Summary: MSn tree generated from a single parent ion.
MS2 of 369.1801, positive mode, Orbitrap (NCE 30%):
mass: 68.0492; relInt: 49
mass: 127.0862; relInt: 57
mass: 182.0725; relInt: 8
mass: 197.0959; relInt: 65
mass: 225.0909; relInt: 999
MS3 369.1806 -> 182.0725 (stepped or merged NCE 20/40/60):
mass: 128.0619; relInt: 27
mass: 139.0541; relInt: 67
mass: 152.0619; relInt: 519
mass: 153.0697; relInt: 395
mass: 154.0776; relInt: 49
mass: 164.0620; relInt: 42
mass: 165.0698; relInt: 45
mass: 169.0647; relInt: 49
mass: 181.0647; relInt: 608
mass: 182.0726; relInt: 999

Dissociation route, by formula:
C21H25N2O4+ -(C8H15N2O3)-> C13H10O+
1. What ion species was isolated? [M+H]+
2. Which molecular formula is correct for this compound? C21H24N2O4
3. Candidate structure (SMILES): COc1ccc(-c2ccccc2C)c(C(=O)N2CC(O)C(CC(N)=O)C2)c1
